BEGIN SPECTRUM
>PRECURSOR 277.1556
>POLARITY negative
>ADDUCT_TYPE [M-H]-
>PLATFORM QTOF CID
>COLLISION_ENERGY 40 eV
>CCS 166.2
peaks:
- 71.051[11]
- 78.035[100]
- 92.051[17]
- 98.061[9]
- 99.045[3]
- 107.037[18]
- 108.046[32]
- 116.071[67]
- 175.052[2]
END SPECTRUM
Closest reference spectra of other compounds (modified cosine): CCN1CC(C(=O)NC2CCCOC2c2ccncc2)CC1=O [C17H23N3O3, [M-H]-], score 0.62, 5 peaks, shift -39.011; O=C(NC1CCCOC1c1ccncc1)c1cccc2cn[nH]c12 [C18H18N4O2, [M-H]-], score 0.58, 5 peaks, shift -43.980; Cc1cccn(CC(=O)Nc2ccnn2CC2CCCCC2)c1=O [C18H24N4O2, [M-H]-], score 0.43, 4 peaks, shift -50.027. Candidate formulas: C15H22N2O3 (-0.6 ppm), C12H23FN2O4 (-4.7 ppm), C13H21F3N2O (+8.2 ppm); 13 CHNOPSFCl formulas within 10 ppm. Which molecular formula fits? C15H22N2O3. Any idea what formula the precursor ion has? C15H21N2O3-. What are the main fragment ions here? 116.071 C5H10NO2-, 108.046 C6H6NO-, 107.037 C6H5NO-, 98.061 C5H8NO-, 92.051 C6H6N-, 78.035 C5H4N-, 71.051 C4H7O-. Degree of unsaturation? 6. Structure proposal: CC(C)C(O)C(=O)NC1CCCOC1c1ccncc1.
